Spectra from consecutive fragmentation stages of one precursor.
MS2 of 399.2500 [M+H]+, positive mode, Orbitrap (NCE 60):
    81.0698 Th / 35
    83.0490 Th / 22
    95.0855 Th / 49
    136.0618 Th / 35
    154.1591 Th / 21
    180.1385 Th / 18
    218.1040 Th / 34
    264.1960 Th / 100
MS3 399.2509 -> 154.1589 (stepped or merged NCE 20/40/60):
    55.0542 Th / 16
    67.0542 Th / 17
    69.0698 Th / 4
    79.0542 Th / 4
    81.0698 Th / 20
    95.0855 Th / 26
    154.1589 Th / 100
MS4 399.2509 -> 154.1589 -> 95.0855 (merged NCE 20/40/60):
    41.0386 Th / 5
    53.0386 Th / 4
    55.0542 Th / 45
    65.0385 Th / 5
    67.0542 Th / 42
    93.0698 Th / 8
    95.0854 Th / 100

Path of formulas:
C21H31N6O2+ -(C11H11N5O2)-> C10H20N+ -(C3H9N)-> C7H11+
1. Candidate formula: C21H30N6O2
2. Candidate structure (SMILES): Nc1ncnc2c1ncn2CC1CCC(C(=O)N2CCCC3(CCCCC3)C2)O1
